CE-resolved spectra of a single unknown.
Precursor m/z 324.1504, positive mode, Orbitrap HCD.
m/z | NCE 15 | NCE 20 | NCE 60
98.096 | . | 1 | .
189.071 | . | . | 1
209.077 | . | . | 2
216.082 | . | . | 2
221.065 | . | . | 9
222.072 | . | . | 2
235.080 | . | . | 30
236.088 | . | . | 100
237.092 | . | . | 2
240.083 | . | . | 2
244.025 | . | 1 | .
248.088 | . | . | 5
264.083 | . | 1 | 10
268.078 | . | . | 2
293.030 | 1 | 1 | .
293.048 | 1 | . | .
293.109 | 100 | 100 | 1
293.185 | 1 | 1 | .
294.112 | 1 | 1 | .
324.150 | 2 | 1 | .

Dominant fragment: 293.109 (C18H14FN2O+) at low energy, 236.088 (C16H11FN+) at high energy.
Selected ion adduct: [M+H]+
Product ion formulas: 293.109 C18H14FN2O+; 236.088 C16H11FN+; 235.080 C16H10FN+
Give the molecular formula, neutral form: C19H18FN3O
Predicted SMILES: C1Cc2c(-c3ccc(CNC)cc3)[nH]c3cc(F)cc(c23)C(=O)N1
Compound: Rucaparib
